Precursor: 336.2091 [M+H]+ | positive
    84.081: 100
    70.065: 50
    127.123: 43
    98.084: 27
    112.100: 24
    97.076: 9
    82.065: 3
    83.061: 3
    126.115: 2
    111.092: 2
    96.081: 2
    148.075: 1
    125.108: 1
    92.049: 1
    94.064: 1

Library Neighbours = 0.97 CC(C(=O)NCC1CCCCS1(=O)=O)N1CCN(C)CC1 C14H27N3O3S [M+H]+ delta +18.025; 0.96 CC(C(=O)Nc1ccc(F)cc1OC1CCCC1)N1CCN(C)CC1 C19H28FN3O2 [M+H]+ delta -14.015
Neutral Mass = 335.2009
Candidate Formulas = C18H26FN3O2 (+2.7 ppm), C8H24F3N9O2 (+3.9 ppm), C23H26FN (-9.3 ppm); 21 CHNOPSFCl formulas within 10 ppm
Formula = C18H26FN3O2
Precursor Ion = C18H27FN3O2+
Fragments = 127.123 C7H15N2+; 112.100 C6H12N2+; 98.084 C5H10N2+; 84.081 C5H10N+; 70.065 C4H8N+
Smiles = C(C)(C(=O)N1CCOC(c2cccc(F)c2)C1)N1CCN(C)CC1
Name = 1-[2-(3-fluorophenyl)morpholin-4-yl]-2-(4-methylpiperazin-1-yl)propan-1-one
Instrument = Bruker timsTOF Pro 2
Collision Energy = 60 eV
Ccs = 180.3
